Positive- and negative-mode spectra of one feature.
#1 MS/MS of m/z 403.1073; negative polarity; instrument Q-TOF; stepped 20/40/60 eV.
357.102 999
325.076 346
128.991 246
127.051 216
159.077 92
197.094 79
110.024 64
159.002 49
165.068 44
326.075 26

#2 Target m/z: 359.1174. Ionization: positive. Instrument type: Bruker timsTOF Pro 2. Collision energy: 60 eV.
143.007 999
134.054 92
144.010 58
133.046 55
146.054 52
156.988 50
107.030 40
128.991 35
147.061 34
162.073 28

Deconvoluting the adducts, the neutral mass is 358.1091 from 403.1073 as [M+HCOO]-, 358.1101 from 359.1174 as [M+H]+.
{"formula": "C16H20ClFN2O4", "fragments": "from the [M+HCOO]- precursor, 357.102 C16H19ClFN2O4-; 325.076 C15H15ClFN2O3-; 159.077 C6H11N2O3-; 128.991 C6H3ClF-; 127.051 C5H7N2O2-", "smiles": "COC(=O)CNC(=O)C(C)NC1CCOC1c1ccc(Cl)c(F)c1"}
